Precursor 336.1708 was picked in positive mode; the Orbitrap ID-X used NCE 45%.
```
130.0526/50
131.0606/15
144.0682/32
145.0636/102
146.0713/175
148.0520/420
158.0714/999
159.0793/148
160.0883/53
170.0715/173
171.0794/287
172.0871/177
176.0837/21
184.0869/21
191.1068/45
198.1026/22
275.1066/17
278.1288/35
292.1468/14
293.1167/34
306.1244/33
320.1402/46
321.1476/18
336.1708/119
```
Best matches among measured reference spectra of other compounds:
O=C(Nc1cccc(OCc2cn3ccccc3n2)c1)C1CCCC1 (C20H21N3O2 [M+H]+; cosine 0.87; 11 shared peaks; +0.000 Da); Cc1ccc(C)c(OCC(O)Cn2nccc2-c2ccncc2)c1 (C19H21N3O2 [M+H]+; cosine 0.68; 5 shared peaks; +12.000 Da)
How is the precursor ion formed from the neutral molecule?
[M+H]+
Monoisotopic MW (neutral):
335.1634
State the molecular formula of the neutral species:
C20H21N3O2
Fragmentation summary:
172.0871 C10H10N3+; 158.0714 C9H8N3+; 148.0520 C9H8O2+
Groups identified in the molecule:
methoxy, benzene ring, pyrrolidine, pyrimidine
Proposed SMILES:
COc1cccc(C2CCN(c3ncnc4ccccc34)C2)c1OC
